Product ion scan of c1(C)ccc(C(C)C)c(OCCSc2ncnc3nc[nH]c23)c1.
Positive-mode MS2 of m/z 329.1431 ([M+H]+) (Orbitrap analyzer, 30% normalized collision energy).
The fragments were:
#m/z,int,label
179.039,100,C7H7N4S+
153.023,22,C5H5N4S+
329.143,10,C17H21N4OS+
135.080,8,C9H11O+
177.127,4,C12H17O+
149.096,4,C10H13O+
152.015,3,C5H4N4S+
